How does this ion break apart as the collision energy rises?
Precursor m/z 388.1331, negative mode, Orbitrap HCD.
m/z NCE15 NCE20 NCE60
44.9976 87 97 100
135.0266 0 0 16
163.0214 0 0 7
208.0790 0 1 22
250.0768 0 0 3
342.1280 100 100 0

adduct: [M+HCOO]-
fragments: 342.1280 C18H20N3O2S-
formula: C18H21N3O2S
smiles: CN(C)C(=O)c1cc2c(s1)CCC(C(=O)NCc1ccncc1)C2
name: N2,N2-DIMETHYL-N5-[(PYRIDIN-4-YL)METHYL]-4,5,6,7-TETRAHYDRO-1-BENZOTHIOPHENE-2,5-DICARBOXAMIDE
